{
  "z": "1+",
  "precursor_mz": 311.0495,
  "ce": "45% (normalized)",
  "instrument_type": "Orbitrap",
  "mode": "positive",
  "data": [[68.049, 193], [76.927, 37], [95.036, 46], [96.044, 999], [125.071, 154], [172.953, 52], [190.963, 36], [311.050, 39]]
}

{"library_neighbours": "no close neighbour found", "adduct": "[M+H]+", "formula": "C12H15BrN4O", "fragments": "125.071 C6H9N2O+; 96.044 C5H6NO+; 68.049 C4H6N+", "smiles": "Cc1cc(CN2CC(Cn3cc(Br)cn3)C2)on1"}
